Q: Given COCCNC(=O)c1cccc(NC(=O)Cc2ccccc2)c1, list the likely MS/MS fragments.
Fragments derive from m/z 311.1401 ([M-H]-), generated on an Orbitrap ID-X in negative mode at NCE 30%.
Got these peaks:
data = [
    (91.0548, 22),
    (92.0500, 12),
    (117.0341, 2),
    (118.0294, 4),
    (187.0507, 14),
    (189.0669, 3),
    (193.0973, 3),
    (219.0768, 100),
    (311.1375, 5)
]
